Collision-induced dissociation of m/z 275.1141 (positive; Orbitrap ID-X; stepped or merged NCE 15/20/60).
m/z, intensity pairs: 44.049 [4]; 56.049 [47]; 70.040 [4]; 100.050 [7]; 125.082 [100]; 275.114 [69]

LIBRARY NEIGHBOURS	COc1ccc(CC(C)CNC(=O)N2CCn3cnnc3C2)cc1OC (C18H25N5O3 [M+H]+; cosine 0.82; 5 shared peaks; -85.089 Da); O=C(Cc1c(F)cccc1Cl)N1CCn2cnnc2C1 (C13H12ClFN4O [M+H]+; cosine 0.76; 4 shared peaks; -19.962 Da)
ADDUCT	[M+H]+
FORMULA	C13H14N4O3
FRAGMENTS	125.082 C5H9N4+, 70.040 C2H4N3+, 56.049 C3H6N+, 44.049 C2H6N+
RDBE	9
GROUPS	amide, phenol, methoxy, benzene ring
SMILES	COc1ccc(O)c(C(=O)N2CCn3cnnc3C2)c1
